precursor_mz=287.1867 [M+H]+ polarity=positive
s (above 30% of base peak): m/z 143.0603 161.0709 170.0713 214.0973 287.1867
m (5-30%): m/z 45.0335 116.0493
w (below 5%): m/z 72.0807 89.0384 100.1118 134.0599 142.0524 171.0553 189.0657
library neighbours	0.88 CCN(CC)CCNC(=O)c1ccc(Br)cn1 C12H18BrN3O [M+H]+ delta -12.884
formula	C16H22N4O
fragments	214.0973 C12H12N3O+, 170.0713 C10H8N3+, 143.0603 C9H7N2+
smiles	CCN(CC)CCNC(=O)c1ccc2cc(N)ccc2n1
instrument	Orbitrap ID-X, MSn scans merged into one pseudo-MS2
collision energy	merged NCE 20/30/40/60
